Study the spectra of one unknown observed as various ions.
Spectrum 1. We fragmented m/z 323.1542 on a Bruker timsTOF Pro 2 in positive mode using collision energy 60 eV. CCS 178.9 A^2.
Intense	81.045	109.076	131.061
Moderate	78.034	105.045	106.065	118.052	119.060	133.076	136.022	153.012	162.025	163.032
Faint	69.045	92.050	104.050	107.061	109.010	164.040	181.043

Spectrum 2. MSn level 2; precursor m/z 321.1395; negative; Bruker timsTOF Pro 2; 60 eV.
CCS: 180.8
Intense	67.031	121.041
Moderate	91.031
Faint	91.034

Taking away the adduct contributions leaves 322.1469 from 323.1542 as [M+H]+; 322.1468 from 321.1395 as [M-H]-.
{"formula": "C15H22N4O2S", "fragments": "from the [M-H]- precursor, 91.031 C5H3N2-; 67.031 C3H3N2-", "smiles": "CC(C)(C)S(=O)(=O)c1ccc(NCCCn2cccn2)cn1"}
